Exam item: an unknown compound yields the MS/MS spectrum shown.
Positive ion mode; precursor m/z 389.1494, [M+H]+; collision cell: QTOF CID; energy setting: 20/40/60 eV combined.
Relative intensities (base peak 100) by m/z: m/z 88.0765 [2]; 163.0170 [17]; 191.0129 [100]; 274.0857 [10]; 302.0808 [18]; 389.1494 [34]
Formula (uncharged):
C18H20F4N2O3
What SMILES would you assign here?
c1(C(=O)N2CCCC(C(=O)N3CCOCC3)C2)ccc(F)c(C(F)(F)F)c1
